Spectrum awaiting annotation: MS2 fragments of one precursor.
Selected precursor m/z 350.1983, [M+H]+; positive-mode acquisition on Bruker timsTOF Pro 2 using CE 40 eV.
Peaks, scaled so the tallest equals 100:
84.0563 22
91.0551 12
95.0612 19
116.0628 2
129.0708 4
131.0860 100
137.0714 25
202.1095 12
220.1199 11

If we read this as [M+H]+, the neutral should be 350.1983 - 1.0073 = 349.1910 Da.
10 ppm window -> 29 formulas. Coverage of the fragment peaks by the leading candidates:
C17H24FN5O2 -1.1 ppm, 100%
C20H23N5O +2.2 ppm, 100%
C18H28N3O2P -2.5 ppm, 100%
C19H28ClN3O -3.1 ppm, 95%
C17H27N5OS -7.5 ppm, 100%
Coverage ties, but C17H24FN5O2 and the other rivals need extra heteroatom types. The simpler C20H23N5O is right (+2.2 ppm; RDBE 12).
Main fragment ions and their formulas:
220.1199 C10H14N5O+, loss of C10H10
202.1095 C10H12N5+, loss of C10H12O
137.0714 C7H9N2O+, loss of C13H15N3
131.0860 C10H11+, loss of C10H13N5O
129.0708 C10H9+, loss of C10H15N5O
95.0612 C5H7N2+, loss of C15H17N3O
91.0551 C7H7+, loss of C13H17N5O; benzyl/tropylium
84.0563 C3H6N3+, loss of C17H18N2O
Annotated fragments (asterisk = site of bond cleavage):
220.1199 *n1nccc1NC(=O)CCc1ccnn1C
137.0714 *C(=O)CCc1ccnn1C
131.0860 *C1CCCc2ccccc21
129.0708 *C1CCCc2ccccc21
Hence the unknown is Cn1nccc1CCC(=O)Nc1ccnn1C1CCCc2ccccc21, corresponding to C20H23N5O.
